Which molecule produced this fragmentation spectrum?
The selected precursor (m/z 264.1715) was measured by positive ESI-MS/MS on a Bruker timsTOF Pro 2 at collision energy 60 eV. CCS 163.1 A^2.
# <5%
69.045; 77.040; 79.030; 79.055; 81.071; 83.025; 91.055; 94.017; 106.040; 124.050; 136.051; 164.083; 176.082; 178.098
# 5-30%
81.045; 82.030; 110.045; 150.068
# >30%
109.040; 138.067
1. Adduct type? [M+H]+
2. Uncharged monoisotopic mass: 263.1634
3. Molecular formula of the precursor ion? C14H22N3O2+
4. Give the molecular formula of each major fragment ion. 178.098 C9H12N3O+, 150.068 C7H8N3O+, 138.067 C6H8N3O+, 109.040 C5H5N2O+, 106.040 C5H4N3+, 81.045 C4H5N2+, 77.040 C6H5+, 69.045 C3H5N2+
5. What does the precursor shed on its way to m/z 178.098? C5H10O
6. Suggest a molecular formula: C14H21N3O2
7. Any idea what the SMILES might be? COc1ccnc(N2CCC(C3CCOCC3)C2)n1
8. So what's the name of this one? 4-methoxy-2-[3-(oxan-4-yl)pyrrolidin-1-yl]pyrimidine
